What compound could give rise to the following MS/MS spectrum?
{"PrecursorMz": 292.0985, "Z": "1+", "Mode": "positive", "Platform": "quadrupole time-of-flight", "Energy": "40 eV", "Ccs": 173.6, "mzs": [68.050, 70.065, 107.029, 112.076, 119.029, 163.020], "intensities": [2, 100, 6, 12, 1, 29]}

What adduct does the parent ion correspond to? [M+H]+
Best-fit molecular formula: C15H14FNO4
Give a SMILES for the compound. c1(C(=O)OC2CCN(C(C)=O)C2)cc2cc(F)ccc2o1
